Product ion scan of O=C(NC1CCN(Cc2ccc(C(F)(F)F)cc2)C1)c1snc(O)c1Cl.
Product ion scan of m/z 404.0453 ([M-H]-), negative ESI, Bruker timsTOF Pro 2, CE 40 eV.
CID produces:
404.045 100 C16H14ClF3N3O2S-
202.969 39 C6H4ClN2O2S-
138.026 32
132.940 31 C3ClNOS-
297.068 26
90.941 22
139.969 15
110.007 9
159.043 8 C8H6F3-
186.053 3
97.970 3 C3NOS-
133.948 2
Collision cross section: 199.8
